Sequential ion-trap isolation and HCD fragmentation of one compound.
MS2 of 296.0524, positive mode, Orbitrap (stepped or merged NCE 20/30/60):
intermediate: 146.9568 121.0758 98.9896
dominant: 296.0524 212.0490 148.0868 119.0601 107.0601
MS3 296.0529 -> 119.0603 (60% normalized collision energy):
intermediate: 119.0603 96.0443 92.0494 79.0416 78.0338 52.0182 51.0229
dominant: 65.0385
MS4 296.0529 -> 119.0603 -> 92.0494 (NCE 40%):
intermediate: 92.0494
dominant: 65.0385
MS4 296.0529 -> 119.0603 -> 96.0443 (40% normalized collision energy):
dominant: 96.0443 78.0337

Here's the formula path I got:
C12H14N3O2S2+ -(C5H7NO2S2)-> C7H7N2+ -(CHN)-> C6H6N+
Adduct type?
[M+H]+
Formula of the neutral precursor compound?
C12H13N3O2S2
Structure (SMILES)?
O=S(=O)(c1cccs1)N1CCC(c2cnccn2)C1
